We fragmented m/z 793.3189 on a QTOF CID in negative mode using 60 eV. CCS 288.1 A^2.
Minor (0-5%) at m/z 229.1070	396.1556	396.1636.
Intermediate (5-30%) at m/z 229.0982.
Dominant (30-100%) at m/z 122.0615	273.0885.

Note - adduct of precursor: [2M-H]-
Anyone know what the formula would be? C21H23N3O5
Formula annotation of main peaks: 273.0885 C14H13N2O4-; 229.0982 C13H13N2O2-; 122.0615 C7H8NO-
How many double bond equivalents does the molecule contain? 12
Give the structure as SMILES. O=C(Nc1ccc(C(=O)N2CCC(C(=O)O)CC2)cc1)c1noc2c1CCCC2
